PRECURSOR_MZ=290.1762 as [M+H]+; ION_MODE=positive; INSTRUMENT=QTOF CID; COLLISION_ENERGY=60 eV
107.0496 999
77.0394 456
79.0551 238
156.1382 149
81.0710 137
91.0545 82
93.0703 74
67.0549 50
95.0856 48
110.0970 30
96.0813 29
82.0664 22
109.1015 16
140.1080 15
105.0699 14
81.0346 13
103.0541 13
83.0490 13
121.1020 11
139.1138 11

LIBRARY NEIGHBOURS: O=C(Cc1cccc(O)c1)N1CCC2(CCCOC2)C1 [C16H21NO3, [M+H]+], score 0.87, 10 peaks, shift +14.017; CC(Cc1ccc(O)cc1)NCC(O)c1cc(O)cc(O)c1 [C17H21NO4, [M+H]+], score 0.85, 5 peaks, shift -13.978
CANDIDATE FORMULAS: C17H23NO3 (+3.9 ppm), C7H21F2N7O3 (+5.3 ppm), C12H24ClN5O (+6.9 ppm), C11H24N5O2P (+7.5 ppm); 12 CHNOPSFCl formulas within 10 ppm
FORMULA: C17H23NO3
FRAGMENTS: 156.1382 C9H18NO+, 107.0496 C7H7O+, 81.0710 C6H9+, 79.0551 C6H7+, 77.0394 C6H5+
SMILES: O=C(Cc1cccc(O)c1)N1CCC2(CCOCC2)CC1
